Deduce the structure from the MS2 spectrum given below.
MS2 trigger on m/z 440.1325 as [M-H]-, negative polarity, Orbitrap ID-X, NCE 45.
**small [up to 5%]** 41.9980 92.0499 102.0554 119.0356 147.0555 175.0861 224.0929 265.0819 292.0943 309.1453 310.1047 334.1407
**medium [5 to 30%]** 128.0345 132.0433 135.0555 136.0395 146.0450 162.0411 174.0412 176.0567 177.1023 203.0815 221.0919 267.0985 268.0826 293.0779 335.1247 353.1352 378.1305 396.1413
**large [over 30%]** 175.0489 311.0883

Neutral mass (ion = [M-H]-): 440.1325 + 1.0073 = 441.1398 Da.
Neutral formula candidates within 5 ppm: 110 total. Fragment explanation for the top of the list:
C19H19N7O6 +0.2 ppm, 99%
C17H21F2N7O3S +0.7 ppm, 99%
C12H25ClN9O5P -1.6 ppm, 98%
Candidate C19H19N7O6 preferred (+0.2 ppm, RDBE 14); candidates such as C17H21F2N7O3S achieve the same coverage only with more heteroatom kinds.
So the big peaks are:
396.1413 C18H18N7O4-, loss of carbon dioxide (CO2)
378.1305 C18H16N7O3-, loss of CH2O3
353.1352 C17H17N6O3-, loss of C2HNO3
335.1247 C17H15N6O2-, loss of C2H3NO4
267.0985 C12H15N2O5-, loss of C7H3N5O
176.0567 C6H10NO5-, loss of C13H8N6O
175.0489 C6H9NO5-, loss of C13H9N6O
174.0412 C6H8NO5-, loss of C13H10N6O
132.0433 C5H8O4-, loss of C14H10N7O2
Natural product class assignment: Alkaloids; Pseudoalkaloids; pteridine alkaloids
Identity: 2-((4-((2-Amino-4-Oxo-1H-Pteridin-6-Yl)Methylamino)Benzoyl)Amino)Pentanedioic Acid, C19H19N7O6, structure Nc1nc(=O)c2nc(CNc3ccc(C(=O)NC(CCC(=O)O)C(=O)O)cc3)cnc2[nH]1.
